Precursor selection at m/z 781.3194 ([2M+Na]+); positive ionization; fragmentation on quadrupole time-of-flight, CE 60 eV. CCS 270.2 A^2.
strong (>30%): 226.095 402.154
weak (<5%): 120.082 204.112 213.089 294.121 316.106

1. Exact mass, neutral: 379.1644
2. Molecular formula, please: C20H21N5O3
3. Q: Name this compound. 1-{[2-({[5-(2-methoxyphenyl)-1,3,4-oxadiazol-2-yl]methyl}amino)phenyl]methyl}imidazolidin-2-one
4. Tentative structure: COc1ccccc1-c1nnc(CNc2ccccc2CN2CCNC2=O)o1
